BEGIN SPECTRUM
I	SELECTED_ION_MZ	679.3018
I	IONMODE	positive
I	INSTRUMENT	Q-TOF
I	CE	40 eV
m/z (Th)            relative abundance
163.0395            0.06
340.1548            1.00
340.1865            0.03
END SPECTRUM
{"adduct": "[2M+H]+", "formula": "C20H21NO4", "smiles": "O=C(c1ccc2c(c1)OCCO2)N1CC(O)C(Cc2ccccc2)C1"}
